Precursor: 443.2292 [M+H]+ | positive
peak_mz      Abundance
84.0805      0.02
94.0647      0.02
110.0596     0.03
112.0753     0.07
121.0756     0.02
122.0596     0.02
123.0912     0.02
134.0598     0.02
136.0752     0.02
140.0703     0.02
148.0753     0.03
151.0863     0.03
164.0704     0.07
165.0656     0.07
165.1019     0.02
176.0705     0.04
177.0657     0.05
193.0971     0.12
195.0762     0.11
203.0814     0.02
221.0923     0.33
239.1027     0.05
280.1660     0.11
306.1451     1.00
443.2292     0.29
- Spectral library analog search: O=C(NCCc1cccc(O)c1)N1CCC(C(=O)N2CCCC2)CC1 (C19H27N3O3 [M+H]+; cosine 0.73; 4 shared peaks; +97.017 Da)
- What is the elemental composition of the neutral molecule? C23H30N4O5
- Proposed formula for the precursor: C23H31N4O5+
- How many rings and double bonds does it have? 11
- Putative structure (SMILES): COc1ccc(NC(=O)N2CCC(c3nc(C(=O)N4CCOCC4)c(C)o3)CC2)c(C)c1
- Which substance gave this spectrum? N-(4-METHOXY-2-METHYLPHENYL)-4-[5-METHYL-4-(MORPHOLINE-4-CARBONYL)-1,3-OXAZOL-2-YL]PIPERIDINE-1-CARBOXAMIDE
- MS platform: Orbitrap ID-X
- Collision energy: NCE 20/30/60 merged
